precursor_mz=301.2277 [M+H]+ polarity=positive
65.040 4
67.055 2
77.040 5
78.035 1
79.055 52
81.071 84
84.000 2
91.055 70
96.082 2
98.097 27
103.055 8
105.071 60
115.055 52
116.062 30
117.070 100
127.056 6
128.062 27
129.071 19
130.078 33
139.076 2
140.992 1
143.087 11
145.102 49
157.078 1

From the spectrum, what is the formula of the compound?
C19H28N2O
Identify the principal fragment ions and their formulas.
117.070 C9H9+, 105.071 C8H9+, 91.055 C7H7+, 81.071 C6H9+, 79.055 C6H7+
Diagnostic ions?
91.055 = benzyl/tropylium
Contained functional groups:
amide; secondary amine; benzene ring
Give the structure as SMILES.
CC(=O)NC1CCC(NCC2CCc3ccccc3C2)CC1
Which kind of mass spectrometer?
Bruker timsTOF Pro 2
Collision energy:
60 eV
Collision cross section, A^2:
170.0
